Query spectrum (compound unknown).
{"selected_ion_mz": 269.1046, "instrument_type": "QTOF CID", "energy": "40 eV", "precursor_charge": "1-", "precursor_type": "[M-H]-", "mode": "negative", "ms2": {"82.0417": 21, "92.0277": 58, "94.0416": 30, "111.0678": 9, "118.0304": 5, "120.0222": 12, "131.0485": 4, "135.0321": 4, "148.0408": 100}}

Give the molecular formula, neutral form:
C14H14N4O2
Please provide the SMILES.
C#CCOc1ccc(C(=O)NCCc2nnc[nH]2)cc1
